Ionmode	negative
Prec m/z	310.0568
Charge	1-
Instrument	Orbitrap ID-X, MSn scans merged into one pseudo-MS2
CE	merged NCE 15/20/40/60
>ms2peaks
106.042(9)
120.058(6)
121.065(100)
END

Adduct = [M-H]-
Neutral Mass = 311.0650
Candidate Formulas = C13H13NO8 (-0.1 ppm), C14H12ClF2N3O (+1.2 ppm), C14H17NO3S2 (-2.9 ppm); 28 CHNOPSFCl formulas within 5 ppm
Formula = C14H17NO3S2
Fragments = 121.065 C8H9O-; 120.058 C8H8O-; 106.042 C7H6O-
Rdbe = 7
Class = Benzenoids > Phenol ethers
Smiles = Cc1cc(C)cc(OCCNS(=O)(=O)c2cccs2)c1
